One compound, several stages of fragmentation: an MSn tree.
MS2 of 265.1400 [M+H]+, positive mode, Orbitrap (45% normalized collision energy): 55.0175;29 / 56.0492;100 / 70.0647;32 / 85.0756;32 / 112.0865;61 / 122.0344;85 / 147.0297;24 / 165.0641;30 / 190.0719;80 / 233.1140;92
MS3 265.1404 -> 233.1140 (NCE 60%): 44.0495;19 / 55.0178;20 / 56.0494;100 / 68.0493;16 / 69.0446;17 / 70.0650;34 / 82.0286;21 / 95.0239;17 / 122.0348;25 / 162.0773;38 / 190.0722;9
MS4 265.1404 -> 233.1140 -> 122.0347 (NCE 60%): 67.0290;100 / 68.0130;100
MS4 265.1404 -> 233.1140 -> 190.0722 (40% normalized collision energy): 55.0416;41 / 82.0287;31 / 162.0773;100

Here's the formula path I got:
C11H17N6O2+ -(CH4O)-> C10H13N6O+ -(C2H5N)-> C8H8N5O+
Question: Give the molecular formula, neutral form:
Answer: C11H16N6O2
Question: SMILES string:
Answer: COCc1cc(=O)n2[nH]c(N3CCNCC3)nc2n1
